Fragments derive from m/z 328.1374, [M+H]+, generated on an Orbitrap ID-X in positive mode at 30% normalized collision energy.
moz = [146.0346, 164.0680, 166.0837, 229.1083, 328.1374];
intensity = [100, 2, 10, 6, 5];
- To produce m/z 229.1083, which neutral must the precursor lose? C2H4F3N
- Give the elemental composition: C14H16F3N5O
- Anyone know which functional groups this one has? amide; tertiary amine; piperidine; pyrazole; trifluoromethyl
- Write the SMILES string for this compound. O=C(NC1CCN(CC(F)(F)F)CC1)c1cnn2ccncc12
